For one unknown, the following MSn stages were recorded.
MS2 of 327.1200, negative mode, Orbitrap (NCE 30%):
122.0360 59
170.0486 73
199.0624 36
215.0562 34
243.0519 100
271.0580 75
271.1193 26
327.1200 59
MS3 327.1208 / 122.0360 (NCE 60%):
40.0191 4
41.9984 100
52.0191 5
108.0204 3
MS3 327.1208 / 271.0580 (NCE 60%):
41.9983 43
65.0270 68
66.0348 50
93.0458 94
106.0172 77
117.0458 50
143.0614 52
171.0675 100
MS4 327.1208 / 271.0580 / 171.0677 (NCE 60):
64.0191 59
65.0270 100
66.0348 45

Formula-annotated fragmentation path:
C15H15N6O3-, minus C4H8 gives C11H7N6O3-
ADDUCT	[M-H]-
FORMULA	C15H16N6O3
SMILES	CC(C)(C)OC(=O)c1ccc(-n2[nH]cc(-n3ccnn3)c2=O)nc1
NAME	IOX4
